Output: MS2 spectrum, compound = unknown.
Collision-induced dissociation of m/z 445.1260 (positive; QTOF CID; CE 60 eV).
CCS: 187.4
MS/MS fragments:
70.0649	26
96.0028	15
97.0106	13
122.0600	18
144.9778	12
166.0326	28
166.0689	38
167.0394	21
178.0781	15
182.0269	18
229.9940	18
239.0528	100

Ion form [M+H]+; neutral M computed as 445.1260 - 1.0073 = 444.1187.
Candidates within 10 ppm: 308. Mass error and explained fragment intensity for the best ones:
C22H22ClFN4OS +0.1 ppm, 96%
C17H19F3N6O3S -0.9 ppm, 96%
C12H20ClF3N10OS +1.0 ppm, 100%
C22H24N2O4S2 +2.2 ppm, 100%
Parsimony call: C22H24N2O4S2 (+2.2 ppm, RDBE 12) beats C12H20ClF3N10OS, which covers the fragments equally but needs more heteroatom kinds.
Which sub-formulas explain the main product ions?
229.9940 C8H8NO3S2+, loss of C14H17NO
182.0269 C8H8NO2S+, loss of C14H17NO2S
166.0326 C8H8NOS+, loss of C14H17NO3S
96.0028 C5H4S+, loss of C17H21N2O4S
70.0649 C4H8N+, loss of C18H17NO4S2; pyrrolinium (proline/pyrrolidine immonium)
Putative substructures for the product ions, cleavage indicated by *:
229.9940 *CCNC(=O)Cc1ccc(S(*)(=O)=O)s1
182.0269 *OCCNC(=O)Cc1ccc(*)s1
166.0326 *CCNC(=O)Cc1ccc(*)s1
96.0028 *Cc1ccc(*)s1
Record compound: N-[2-(naphthalen-2-yloxy)ethyl]-2-[5-(pyrrolidine-1-sulfonyl)thiophen-2-yl]acetamide [C22H24N2O4S2] O=C(Cc1ccc(S(=O)(=O)N2CCCC2)s1)NCCOc1ccc2ccccc2c1
